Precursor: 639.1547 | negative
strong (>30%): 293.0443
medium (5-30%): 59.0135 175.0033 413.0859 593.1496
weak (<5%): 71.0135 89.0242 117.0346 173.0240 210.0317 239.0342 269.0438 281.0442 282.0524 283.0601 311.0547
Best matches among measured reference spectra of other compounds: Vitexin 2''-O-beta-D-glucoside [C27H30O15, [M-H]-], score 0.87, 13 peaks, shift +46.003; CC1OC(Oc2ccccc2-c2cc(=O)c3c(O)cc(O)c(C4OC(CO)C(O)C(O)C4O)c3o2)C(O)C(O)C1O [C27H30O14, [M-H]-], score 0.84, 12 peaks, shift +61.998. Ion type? [M+HCOO]-. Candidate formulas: C20H35FN2O13S2 (+0.1 ppm), C27H30O15 (-3.3 ppm), C41H18N6 (-4.7 ppm); 450 CHNOPSFCl formulas within 5 ppm. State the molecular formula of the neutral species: C27H30O15. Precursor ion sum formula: C28H31O17-. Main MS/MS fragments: 593.1496 C27H29O15-; 293.0443 C17H9O5-; 59.0135 C2H3O2-. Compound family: Flavonoid glycosides. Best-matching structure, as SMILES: O=c1cc(-c2ccc(O)cc2)oc2c(C3OC(CO)C(O)C(O)C3O)c(O)c(C3OC(CO)C(O)C(O)C3O)c(O)c12. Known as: Vicenin 2. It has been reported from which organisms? Passiflora incarnata, Citrus reticulata, Citrus deliciosa and others. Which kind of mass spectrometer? Orbitrap ID-X, MSn scans merged into one pseudo-MS2. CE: merged NCE 15/20/40/60.
